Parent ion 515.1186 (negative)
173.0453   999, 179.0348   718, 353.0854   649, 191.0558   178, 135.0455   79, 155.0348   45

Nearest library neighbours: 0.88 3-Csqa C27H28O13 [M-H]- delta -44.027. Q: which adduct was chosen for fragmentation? [M-H]-. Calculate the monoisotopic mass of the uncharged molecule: 516.1268. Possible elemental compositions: C16H34FO11PS2 (-1.1 ppm), C25H24O12 (-1.7 ppm), C22H24N6O5S2 (+1.8 ppm); 284 CHNOPSFCl formulas within 5 ppm. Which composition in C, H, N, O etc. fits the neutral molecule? C25H24O12. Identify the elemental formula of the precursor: C25H23O12-. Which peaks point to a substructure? 191.0558 = quinate, 179.0348 = caffeate. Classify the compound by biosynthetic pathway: Shikimates and Phenylpropanoids > Phenylpropanoids (C6-C3) > Cinnamic acids and derivatives. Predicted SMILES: O=C(C=Cc1ccc(O)c(O)c1)OC1CC(O)(C(=O)O)CC(O)C1OC(=O)C=Cc1ccc(O)c(O)c1. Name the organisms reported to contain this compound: Ipomoea batatas, Cynara cardunculus and 37 more. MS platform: Orbitrap ID-X. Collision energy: NCE 30%.
